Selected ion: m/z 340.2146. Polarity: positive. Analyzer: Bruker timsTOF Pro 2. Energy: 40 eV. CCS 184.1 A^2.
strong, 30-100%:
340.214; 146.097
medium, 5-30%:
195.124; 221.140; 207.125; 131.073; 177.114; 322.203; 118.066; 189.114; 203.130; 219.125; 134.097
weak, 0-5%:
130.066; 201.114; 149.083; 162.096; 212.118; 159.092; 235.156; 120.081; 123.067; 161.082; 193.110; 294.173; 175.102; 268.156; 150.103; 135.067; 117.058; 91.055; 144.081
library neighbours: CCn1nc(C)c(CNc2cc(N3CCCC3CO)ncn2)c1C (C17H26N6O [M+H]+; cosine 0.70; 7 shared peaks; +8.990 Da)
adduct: [M+H]+
formula: C19H25N5O
smiles: c1(N2CCCC2CO)cc(N2CCN(C)c3ccccc3C2)ncn1
